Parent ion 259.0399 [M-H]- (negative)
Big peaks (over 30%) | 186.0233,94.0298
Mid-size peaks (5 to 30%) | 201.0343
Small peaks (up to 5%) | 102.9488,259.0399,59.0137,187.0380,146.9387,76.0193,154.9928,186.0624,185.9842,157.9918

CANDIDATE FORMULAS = C9H18ClFOS2 (+0.1 ppm), C15H10F2S (+0.2 ppm), C9H12N2O5S (+1.9 ppm), C12H11F3OS (-4.2 ppm), C12H8F4O2 (+4.4 ppm); 23 CHNOPSFCl formulas within 5 ppm
FORMULA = C9H12N2O5S
FRAGMENTS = 201.0343 C7H9N2O3S-; 186.0233 C7H8NO3S-; 94.0298 C5H4NO-
SMILES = CCOc1ccc(S(=O)(=O)NCC(=O)O)cn1
INSTRUMENT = Orbitrap ID-X
COLLISION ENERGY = NCE 30
